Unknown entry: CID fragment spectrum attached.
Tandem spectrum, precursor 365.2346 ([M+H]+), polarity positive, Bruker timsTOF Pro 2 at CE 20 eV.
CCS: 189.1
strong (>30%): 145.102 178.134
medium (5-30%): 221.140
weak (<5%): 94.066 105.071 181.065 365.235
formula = C22H28N4O
smiles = Cc1ccc2c(c1)C(NC(=O)N1CCN(Cc3cccnc3)CC1)CCC2
